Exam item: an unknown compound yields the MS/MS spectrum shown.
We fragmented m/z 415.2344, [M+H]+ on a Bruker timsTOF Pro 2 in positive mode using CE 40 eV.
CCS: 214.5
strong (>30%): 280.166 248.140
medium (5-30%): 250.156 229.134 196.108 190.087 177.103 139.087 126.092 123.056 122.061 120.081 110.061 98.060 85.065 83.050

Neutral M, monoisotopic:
414.2267
Which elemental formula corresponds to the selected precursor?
C22H31N4O4+
Major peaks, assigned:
280.166 C14H22N3O3+; 248.140 C13H18N3O2+; 196.108 C9H14N3O2+; 177.103 C10H13N2O+; 126.092 C7H12NO+; 123.056 C6H7N2O+; 120.081 C8H10N+; 110.061 C6H8NO+
Assignment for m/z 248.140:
C13H18N3O2+
Candidate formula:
C22H30N4O4
Rings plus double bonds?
10
Structural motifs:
amide, methoxy, tertiary amine, benzene ring, piperidine
Putative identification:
2-{4-methoxy-4-[3-(oxan-4-yl)-1,2,4-oxadiazol-5-yl]piperidin-1-yl}-N-methyl-N-phenylacetamide
Proposed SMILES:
COC1(c2nc(C3CCOCC3)no2)CCN(CC(=O)N(C)c2ccccc2)CC1
